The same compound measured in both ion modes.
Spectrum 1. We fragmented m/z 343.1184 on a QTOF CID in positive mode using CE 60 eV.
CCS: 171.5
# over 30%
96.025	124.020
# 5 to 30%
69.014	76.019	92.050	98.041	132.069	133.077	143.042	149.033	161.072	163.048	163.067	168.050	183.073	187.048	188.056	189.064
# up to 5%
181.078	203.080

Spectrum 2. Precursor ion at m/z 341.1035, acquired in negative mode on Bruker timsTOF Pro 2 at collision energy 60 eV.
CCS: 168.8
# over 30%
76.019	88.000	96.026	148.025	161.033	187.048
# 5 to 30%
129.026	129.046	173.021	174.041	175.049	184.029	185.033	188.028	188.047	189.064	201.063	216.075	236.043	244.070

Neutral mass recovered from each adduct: 342.1111 from 343.1184 as [M+H]+, 342.1108 from 341.1035 as [M-H]-.
Q: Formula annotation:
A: C15H14F4N4O
Q: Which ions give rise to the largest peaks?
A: from the [M-H]- precursor, 187.048 C8H6F3N2-; 161.033 C6H4F3N2-; 148.025 C5H3F3N2-; 96.026 C5H3FN-; 76.019 C5H2N-
Q: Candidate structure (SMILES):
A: O=C(c1ccncc1F)N1CCCC(c2ncc(C(F)(F)F)[nH]2)C1
Q: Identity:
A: 3-fluoro-4-{3-[5-(trifluoromethyl)-1H-imidazol-2-yl]piperidine-1-carbonyl}pyridine
